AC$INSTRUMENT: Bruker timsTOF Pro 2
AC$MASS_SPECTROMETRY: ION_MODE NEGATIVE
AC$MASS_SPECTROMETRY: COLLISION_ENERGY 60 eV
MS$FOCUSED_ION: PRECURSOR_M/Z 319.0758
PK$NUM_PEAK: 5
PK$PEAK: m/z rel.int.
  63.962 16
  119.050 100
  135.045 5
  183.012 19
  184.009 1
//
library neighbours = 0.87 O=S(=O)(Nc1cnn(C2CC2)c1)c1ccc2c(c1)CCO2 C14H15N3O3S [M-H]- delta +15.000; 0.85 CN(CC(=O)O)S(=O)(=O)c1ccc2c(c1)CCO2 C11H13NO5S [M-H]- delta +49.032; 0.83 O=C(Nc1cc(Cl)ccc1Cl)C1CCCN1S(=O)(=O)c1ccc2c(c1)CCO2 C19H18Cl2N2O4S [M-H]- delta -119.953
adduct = [M-H]-
candidate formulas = C15H16N2O4S (0.0 ppm), C13H18FO6P (+1.8 ppm), C16H17FN2S2 (+4.2 ppm); 79 CHNOPSFCl formulas within 10 ppm
formula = C15H16N2O4S
rdbe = 9
groups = sulfonamide, benzene ring
smiles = Cc1noc(C2CC2)c1NS(=O)(=O)c1ccc2c(c1)CCO2
name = N-(5-cyclopropyl-3-methyl-1,2-oxazol-4-yl)-2,3-dihydro-1-benzofuran-5-sulfonamide
